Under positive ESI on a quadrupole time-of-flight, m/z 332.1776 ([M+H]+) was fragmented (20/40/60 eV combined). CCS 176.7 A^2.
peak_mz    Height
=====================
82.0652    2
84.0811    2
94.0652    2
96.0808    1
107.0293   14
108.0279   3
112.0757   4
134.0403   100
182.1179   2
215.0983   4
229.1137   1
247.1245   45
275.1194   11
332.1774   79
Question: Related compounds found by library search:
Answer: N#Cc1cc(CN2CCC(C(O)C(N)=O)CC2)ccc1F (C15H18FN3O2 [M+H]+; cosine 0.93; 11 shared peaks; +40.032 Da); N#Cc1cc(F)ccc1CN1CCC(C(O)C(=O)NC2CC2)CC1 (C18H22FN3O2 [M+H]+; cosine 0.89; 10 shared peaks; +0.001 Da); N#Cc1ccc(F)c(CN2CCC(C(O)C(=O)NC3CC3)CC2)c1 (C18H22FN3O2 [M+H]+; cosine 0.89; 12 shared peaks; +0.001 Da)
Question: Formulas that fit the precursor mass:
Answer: C18H22FN3O2 (+2.2 ppm), C16H27FNO3P (-2.8 ppm), C13H20F3N7 (-8.8 ppm), C11H27FN3O5P (+9.3 ppm), C16H30NO2PS (-9.6 ppm); 36 CHNOPSFCl formulas within 10 ppm
Question: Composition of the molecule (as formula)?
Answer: C18H22FN3O2
Question: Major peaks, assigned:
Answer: 275.1194 C15H16FN2O2+; 247.1245 C14H16FN2O+; 215.0983 C13H12FN2+; 134.0403 C8H5FN+; 112.0757 C6H10NO+; 107.0293 C7H4F+
Question: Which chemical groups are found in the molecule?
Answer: amide; alcohol; tertiary amine; nitrile; benzene ring; piperidine; aryl fluoride
Question: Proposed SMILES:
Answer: c1(C#N)cc(CN2CCC(C(O)C(=O)NC3CC3)CC2)ccc1F
